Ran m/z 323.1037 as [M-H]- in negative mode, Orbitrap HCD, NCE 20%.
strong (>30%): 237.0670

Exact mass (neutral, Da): 324.1110
So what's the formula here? C18H16N2O4
Identify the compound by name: 2-{[5-(5-cyanopyridin-3-yl)-2,3-dihydro-1-benzofuran-6-yl]oxy}-2-methylpropanoic acid
Give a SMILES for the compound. CC(C)(Oc1cc2c(cc1-c1cncc(C#N)c1)CCO2)C(=O)O
